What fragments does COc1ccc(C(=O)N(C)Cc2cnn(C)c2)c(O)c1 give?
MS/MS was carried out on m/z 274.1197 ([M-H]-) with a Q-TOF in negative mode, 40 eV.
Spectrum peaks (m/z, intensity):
strong (>30%): 136.016 108.022 135.008
medium (5-30%): 164.035 [C8H6NO3-] 180.068 [C9H10NO3-] 91.019 [C6H3O-]
weak (<5%): 93.037 [C6H5O-] 274.122 [C14H16N3O3-] 258.093 [C13H12N3O3-] 137.049 [C7H7NO2-] 91.049
